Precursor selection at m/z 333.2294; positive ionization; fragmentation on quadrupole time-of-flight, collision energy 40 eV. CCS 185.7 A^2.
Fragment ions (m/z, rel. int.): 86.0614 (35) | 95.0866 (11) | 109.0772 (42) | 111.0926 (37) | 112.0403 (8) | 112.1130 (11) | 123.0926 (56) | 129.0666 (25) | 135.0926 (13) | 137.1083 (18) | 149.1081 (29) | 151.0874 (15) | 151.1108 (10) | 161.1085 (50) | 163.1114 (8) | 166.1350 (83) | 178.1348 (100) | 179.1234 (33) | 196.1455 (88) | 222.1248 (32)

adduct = [M+H]+
formula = C18H28N4O2
smiles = c1(C2OCCC2NC(=O)NCC2(C3CC3)CC2)c(C)nn(C)c1C
name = 3-({[1,1'-bi(cyclopropane)]-1-yl}methyl)-1-[(2R,3S)-2-(1,3,5-trimethyl-1H-pyrazol-4-yl)oxolan-3-yl]urea
